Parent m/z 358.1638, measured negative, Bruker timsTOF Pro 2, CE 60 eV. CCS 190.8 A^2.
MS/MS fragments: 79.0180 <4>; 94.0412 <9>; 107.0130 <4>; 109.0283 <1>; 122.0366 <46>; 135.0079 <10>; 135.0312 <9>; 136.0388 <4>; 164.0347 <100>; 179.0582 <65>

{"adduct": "[M-H]-", "formula": "C16H21N7O3", "smiles": "Cc1nn(C)c(NC(=O)CCn2cnc3c2c(=O)n(C)c(=O)n3C)c1C"}
